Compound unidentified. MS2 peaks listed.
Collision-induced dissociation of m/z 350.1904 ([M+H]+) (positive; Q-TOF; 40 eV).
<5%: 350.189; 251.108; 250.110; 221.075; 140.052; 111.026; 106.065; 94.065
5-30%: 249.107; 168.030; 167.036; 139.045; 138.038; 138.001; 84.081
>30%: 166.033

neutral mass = 349.1824
precursor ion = C18H28N3O2S+
fragments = 249.107 C13H17N2OS+; 166.033 C8H8NOS+; 138.038 C7H8NS+; 138.001 C6H4NOS+; 84.081 C5H10N+
diagnostic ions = 84.081 = tetrahydropyridinium (piperidine type)
formula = C18H27N3O2S
rdbe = 7
smiles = CCSc1cc(C(=O)N2CCCCC2C(=O)NC(C)(C)C)ccn1
